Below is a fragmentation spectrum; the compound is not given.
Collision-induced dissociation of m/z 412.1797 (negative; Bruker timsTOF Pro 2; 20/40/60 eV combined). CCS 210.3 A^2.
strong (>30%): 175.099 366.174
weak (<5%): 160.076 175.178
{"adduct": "[M+HCOO]-", "formula": "C20H22FN5O", "smiles": "c1ccc(C2CC(NC(=O)Nc3ccc4nnc(C(C)C)n4c3)C2)cc1F"}
